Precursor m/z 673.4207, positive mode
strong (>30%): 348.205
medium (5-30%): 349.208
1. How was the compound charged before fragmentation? [2M+Na]+
2. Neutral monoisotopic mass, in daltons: 325.2154
3. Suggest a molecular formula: C20H27N3O
4. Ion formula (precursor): C40H54N6NaO2+
5. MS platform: Bruker timsTOF Pro 2
6. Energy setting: 60 eV
7. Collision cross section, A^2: 256.7
